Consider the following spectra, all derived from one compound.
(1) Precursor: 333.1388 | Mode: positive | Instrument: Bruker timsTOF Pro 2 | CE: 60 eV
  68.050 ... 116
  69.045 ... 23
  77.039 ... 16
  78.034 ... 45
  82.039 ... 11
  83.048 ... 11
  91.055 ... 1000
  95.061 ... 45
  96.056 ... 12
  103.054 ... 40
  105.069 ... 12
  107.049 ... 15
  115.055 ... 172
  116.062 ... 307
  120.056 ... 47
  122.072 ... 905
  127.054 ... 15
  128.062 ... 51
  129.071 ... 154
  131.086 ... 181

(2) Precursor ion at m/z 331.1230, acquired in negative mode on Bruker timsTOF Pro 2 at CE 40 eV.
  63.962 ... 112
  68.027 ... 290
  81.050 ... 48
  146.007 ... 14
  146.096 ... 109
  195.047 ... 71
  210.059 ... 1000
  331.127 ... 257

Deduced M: 332.1315 from 333.1388 as [M+H]+, 332.1303 from 331.1230 as [M-H]-.
{"formula": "C16H20N4O2S", "fragments": "from the [M+H]+ precursor, 131.086 C10H11+; 122.072 C6H8N3+; 116.062 C9H8+; 115.055 C9H7+; 91.055 C7H7+", "smiles": "O=S(=O)(NC1CCCn2ncnc21)c1ccc2c(c1)CCCC2", "name": "N-{5H,6H,7H,8H-[1,2,4]triazolo[1,5-a]pyridin-8-yl}-5,6,7,8-tetrahydronaphthalene-2-sulfonamide"}
